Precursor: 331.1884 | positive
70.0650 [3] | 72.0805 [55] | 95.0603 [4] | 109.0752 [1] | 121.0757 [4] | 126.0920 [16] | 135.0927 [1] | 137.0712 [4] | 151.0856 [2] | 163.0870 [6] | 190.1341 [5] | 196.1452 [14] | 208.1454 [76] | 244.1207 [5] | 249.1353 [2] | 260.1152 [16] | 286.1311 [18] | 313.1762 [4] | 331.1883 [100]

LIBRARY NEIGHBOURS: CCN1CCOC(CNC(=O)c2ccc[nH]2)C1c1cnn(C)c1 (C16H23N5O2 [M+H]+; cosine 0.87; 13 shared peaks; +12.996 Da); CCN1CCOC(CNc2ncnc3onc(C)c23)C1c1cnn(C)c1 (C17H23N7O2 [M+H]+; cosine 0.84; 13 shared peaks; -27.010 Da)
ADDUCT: [M+H]+
NEUTRAL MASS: 330.1804
CANDIDATE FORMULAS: C21H27FS (-1.9 ppm), C16H22N6O2 (+2.1 ppm), C18H28F2OS (-5.4 ppm), C16H24F6 (+8.8 ppm), C9H27N6O5P (+9.3 ppm); 37 CHNOPSFCl formulas within 10 ppm
FORMULA: C16H22N6O2
NEUTRAL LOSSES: C2H7N (dimethylamine or ethylamine) to 286.1311, C4H9NO (morpholine) to 244.1207
SMILES: CCN1CCOC(CNC(=O)c2cnccn2)C1c1cnn(C)c1
INSTRUMENT: Bruker timsTOF Pro 2
COLLISION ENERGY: 20 eV
CCS: 179.0
